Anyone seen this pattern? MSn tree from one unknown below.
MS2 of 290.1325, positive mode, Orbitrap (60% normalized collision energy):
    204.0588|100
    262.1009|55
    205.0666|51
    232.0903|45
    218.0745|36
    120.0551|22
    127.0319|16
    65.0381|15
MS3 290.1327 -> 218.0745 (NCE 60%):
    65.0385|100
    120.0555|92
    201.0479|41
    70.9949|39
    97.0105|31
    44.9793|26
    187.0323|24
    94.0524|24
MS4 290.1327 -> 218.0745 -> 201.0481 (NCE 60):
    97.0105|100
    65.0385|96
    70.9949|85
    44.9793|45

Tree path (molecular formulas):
C15H20N3OS+ -(C4H8O)-> C11H12N3S+ -(H3N)-> C11H9N2S+
Q: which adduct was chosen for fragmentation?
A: [M+H]+
Q: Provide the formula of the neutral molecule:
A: C15H19N3OS
Q: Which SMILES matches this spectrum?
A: N(CC)c1cc(-c2nc(C3CCOCC3)cs2)ccn1
